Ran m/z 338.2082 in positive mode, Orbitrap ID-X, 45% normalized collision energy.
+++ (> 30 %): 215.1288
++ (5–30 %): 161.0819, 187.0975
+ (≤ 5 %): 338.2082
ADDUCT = [M+H]+
FORMULA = C18H23N7
FRAGMENTS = 215.1288 C12H15N4+; 187.0975 C10H11N4+; 161.0819 C8H9N4+
SMILES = CN(c1ncc(C)cn1)C1CCCN(c2ncnc3c2ccn3C)C1
